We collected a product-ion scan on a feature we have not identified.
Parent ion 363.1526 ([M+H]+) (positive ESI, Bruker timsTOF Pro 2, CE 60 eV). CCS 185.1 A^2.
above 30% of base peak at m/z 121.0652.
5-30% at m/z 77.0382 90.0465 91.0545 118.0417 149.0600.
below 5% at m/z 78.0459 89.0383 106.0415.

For [M+H]+ the neutral molecule weighs 363.1526 - 1.0073 = 362.1453.
Mass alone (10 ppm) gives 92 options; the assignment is C19H20F2N2O3, error +3.1 ppm, RDBE 10.
Explained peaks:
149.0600 C9H9O2+, loss of C10H12F2N2O
121.0652 C8H9O+, loss of C11H12F2N2O2
118.0417 C8H6O+, loss of C11H15F2N2O2
91.0545 C7H7+, loss of C12H14F2N2O3; benzyl/tropylium
90.0465 C7H6+, loss of C12H15F2N2O3
78.0459 C6H6+, loss of C13H15F2N2O3
77.0382 C6H5+, loss of C13H16F2N2O3; phenyl
Fragments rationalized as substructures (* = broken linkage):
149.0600 *Cc1ccc(C(=O)OC)cc1
121.0652 *Cc1ccc(C(*)=O)cc1
118.0417 *Cc1ccc(C(*)=O)cc1
91.0545 *Cc1ccc(*)cc1
Structure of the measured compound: methyl 4-[({[(2,6-difluorophenyl)carbamoyl]methyl}(ethyl)amino)methyl]benzoate, C19H20F2N2O3, CCN(CC(=O)Nc1c(F)cccc1F)Cc1ccc(C(=O)OC)cc1.
